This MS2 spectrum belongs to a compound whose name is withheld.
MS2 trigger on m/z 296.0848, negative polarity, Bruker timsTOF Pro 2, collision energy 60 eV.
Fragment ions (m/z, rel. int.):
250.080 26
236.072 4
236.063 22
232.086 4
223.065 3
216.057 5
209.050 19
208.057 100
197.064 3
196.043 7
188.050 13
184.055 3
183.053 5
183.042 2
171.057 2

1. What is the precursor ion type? [M-H]-
2. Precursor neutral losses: CH2O2 (formic acid (or H2O + CO)) to 250.080
3. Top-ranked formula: C16H12FN3O2
4. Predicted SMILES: Cn1nccc1C=Cc1cc(C(=O)O)c2ccc(F)cc2n1
